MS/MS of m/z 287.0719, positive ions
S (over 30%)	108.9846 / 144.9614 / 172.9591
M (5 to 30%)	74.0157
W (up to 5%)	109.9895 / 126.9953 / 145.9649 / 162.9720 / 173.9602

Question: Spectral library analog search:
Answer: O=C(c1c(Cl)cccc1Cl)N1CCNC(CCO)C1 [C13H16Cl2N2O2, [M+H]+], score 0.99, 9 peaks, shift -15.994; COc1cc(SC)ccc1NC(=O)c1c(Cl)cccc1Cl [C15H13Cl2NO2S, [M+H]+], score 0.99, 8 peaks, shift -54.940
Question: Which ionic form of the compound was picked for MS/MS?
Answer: [M+H]+
Question: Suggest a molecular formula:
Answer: C13H16Cl2N2O
Question: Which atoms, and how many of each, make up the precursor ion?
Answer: C13H17Cl2N2O+
Question: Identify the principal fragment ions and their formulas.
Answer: 144.9614 C6H3Cl2+, 108.9846 C6H2Cl+, 74.0157 C6H2+
Question: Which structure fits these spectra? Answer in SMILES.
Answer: CNCC1CCN(C(=O)c2c(Cl)cccc2Cl)C1
Question: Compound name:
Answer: {[1-(2,6-dichlorobenzoyl)pyrrolidin-3-yl]methyl}(methyl)amine
Question: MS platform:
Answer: Bruker timsTOF Pro 2
Question: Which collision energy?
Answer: 60 eV
Question: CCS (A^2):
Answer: 157.8
